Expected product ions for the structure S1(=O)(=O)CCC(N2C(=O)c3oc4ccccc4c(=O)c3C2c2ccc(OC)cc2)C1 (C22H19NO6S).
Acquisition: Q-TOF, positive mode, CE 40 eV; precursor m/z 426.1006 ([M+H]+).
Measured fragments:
172.0396:3[C10H6NO2+] 200.0345:100[C11H6NO3+] 226.0503:4[C13H8NO3+] 226.0859:2[C14H12NO2+] 254.0817:7[C15H12NO3+] 318.0434:54[C15H12NO5S+] 320.0429:5
